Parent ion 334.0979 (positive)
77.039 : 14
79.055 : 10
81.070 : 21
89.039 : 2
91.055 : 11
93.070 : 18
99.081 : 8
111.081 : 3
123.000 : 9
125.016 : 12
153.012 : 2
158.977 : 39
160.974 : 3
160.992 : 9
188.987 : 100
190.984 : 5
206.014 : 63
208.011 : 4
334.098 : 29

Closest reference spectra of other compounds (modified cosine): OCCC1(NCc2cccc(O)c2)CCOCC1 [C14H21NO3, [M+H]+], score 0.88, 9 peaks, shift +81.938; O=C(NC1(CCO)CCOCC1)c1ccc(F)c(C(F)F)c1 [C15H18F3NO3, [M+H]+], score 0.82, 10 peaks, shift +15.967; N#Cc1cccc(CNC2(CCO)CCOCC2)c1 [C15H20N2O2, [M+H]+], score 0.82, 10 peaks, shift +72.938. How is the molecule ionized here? [M+H]+. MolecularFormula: C15H21Cl2NO3. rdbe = 5. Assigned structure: C1CC(CCO)(NCc2cc(Cl)cc(Cl)c2OC)CCO1. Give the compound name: 2-(4-{[(3,5-dichloro-2-methoxyphenyl)methyl]amino}oxan-4-yl)ethan-1-ol. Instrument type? Bruker timsTOF Pro 2. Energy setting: stepped 20/40/60 eV. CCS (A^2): 174.5.
